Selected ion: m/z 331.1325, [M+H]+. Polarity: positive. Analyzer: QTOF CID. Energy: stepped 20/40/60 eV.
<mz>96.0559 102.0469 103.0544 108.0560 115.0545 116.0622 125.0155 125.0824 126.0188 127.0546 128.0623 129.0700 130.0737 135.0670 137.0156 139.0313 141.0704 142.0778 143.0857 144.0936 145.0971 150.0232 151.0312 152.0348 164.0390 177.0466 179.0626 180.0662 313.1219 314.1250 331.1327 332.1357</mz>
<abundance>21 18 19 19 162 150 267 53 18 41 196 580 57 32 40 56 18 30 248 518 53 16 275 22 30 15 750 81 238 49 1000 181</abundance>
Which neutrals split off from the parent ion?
H2O (water) to 313.1219
Which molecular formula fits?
C17H19ClN4O
Structure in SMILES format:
CC1CC(C(=O)NCc2nccc(N)n2)(c2cccc(Cl)c2)C1
